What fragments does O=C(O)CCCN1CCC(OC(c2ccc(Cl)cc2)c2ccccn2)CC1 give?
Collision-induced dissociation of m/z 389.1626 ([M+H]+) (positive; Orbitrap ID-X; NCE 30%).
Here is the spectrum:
Product m/z, rel_int, annotation
202.042, 1.00, C12H9ClN+
170.118, 0.32, C9H16NO2+
167.073, 0.15, C12H9N+
84.081, 0.03, C5H10N+
